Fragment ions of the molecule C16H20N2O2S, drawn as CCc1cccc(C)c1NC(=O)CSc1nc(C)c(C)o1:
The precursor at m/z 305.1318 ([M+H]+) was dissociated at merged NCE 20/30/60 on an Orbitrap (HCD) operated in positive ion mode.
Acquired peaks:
mass = 170.0271,142.0320,305.1314,82.0648,55.0539,100.0211,287.1216,128.0162,98.0597,144.0805,120.0804,42.0336
Relative = 999,623,454,324,221,115,103,102,64,46,40,40
label = C7H8NO2S+,C6H8NOS+,C16H21N2O2S+,-,-,C4H6NS+,C16H19N2OS+,C5H6NOS+,C5H8NO+,C10H10N+,C8H10N+,C2H4N+
